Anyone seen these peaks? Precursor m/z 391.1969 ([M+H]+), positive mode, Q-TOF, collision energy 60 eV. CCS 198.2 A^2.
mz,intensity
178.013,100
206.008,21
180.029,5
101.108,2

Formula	C20H27FN4OS
Groups	amide; tertiary amine; benzene ring; piperazine; thiazole; aryl fluoride
Smiles	Fc1ccccc1-c1ncc(C(=O)NCC(C(C)C)N2CCN(C)CC2)s1
